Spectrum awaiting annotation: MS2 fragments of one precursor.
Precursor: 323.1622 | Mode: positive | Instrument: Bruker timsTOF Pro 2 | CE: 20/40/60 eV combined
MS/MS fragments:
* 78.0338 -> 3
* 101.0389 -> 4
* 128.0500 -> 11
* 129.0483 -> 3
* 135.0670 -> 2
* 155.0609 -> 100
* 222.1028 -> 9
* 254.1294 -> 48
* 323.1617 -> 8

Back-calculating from [M+H]+, 323.1622 - 1.0073 yields a neutral mass of 322.1549 Da.
10 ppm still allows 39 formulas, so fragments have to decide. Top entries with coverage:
C9H20ClFN10 +1.3 ppm, 83%
C14H19FN6O2 -1.3 ppm, 93%
C17H18N6O +2.2 ppm, 98%
C9H22N8O3S +4.2 ppm, 90%
C14H22N6OS -8.2 ppm, 68%
Best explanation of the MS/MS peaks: C17H18N6O (+2.2 ppm, RDBE 12).
The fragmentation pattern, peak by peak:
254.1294 C15H16N3O+, loss of C2H3N3
222.1028 C14H12N3+, loss of C3H7N3O
155.0609 C10H7N2+, loss of C7H12N4O
128.0500 C9H6N+, loss of C8H13N5O
101.0389 C8H5+, loss of C9H14N6O
The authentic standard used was 2-{[(2S,4R)-4-methoxy-2-(1H-1,2,4-triazol-5-yl)pyrrolidin-1-yl]methyl}indolizine-1-carbonitrile, C17H18N6O, SMILES COC1CC(c2ncn[nH]2)N(Cc2cn3ccccc3c2C#N)C1.
